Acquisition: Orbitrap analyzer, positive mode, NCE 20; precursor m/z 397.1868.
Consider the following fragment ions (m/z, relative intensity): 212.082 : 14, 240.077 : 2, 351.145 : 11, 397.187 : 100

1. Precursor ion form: [M+H]+
2. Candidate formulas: C21H24N4O4 (-0.6 ppm), C9H24F4N10OS (+1.0 ppm), C18H30F2O5S (+3.3 ppm); 51 CHNOPSFCl formulas within 5 ppm
3. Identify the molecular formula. C21H24N4O4
4. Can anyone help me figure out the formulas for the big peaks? 351.145 C19H19N4O3+; 212.082 C12H10N3O+
5. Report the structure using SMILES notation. CCOC(=O)C1CCCN(C(=O)Cn2ccc3ccc(-c4nnc(C)o4)cc32)C1
6. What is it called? ETHYL 1-{2-[6-(5-METHYL-1,3,4-OXADIAZOL-2-YL)-1H-INDOL-1-YL]ACETYL}PIPERIDINE-3-CARBOXYLATE
